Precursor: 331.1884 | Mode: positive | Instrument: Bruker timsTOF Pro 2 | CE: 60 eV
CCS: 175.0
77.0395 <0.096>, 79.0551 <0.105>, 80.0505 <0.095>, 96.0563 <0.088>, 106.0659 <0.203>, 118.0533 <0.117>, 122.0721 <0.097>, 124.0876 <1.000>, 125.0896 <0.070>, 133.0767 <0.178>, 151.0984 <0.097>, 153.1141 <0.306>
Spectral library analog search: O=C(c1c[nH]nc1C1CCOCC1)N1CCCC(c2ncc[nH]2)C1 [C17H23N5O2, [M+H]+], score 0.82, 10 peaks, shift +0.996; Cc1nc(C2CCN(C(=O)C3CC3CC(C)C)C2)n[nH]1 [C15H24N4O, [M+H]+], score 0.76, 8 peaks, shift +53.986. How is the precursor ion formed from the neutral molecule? [M+H]+. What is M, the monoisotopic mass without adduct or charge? 330.1804. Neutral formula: C16H22N6O2. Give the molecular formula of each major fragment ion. 153.1141 C7H13N4+; 133.0767 C8H9N2+; 124.0876 C6H10N3+; 118.0533 C7H6N2+; 106.0659 C7H8N+. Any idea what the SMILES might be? C1CC(c2n[nH]cc2C(=O)N2CCC(c3n[nH]c(C)n3)C2)CCO1.
